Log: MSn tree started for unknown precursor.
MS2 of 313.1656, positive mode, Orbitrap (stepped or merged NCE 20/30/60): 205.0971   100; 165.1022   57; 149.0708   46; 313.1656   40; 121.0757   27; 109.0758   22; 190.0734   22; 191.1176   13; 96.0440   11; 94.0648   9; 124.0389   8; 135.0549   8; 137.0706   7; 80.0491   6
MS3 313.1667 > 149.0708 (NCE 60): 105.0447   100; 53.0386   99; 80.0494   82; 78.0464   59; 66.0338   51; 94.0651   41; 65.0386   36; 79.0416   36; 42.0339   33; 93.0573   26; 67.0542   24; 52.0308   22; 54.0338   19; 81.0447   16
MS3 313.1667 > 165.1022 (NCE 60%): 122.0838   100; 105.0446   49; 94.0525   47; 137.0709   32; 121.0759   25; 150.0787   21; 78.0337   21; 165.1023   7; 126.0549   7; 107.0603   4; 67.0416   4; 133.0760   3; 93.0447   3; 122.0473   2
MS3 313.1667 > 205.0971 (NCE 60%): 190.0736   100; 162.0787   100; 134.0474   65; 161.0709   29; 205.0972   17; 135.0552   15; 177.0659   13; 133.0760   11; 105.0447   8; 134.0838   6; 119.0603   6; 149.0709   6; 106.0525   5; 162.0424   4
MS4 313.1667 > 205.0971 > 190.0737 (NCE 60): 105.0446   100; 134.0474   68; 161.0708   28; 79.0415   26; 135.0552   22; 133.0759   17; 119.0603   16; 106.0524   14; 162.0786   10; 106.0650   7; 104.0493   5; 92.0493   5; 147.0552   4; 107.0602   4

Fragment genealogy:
C17H21N4O2+ -(C9H12N2O)-> C8H9N2O+
C17H21N4O2+ -(C8H8N2O)-> C9H13N2O+
C17H21N4O2+ -(C6H8N2)-> C11H13N2O2+ -(CH3)-> C10H10N2O2+
Question: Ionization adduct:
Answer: [M+H]+
Question: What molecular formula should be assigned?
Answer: C17H20N4O2
Question: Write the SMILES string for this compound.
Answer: COc1cnc2c(c1)CCCN2C(=O)C1CC1c1ccnn1C
